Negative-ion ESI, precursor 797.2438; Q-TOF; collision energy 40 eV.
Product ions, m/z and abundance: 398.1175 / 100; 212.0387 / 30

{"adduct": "[2M-H]-", "formula": "C20H21N3O4S", "precursor_ion": "C40H41N6O8S2-", "smiles": "CCc1cc(=O)c2cc(NS(=O)(=O)c3cccc(C(=O)N(C)C)c3)ccc2[nH]1"}
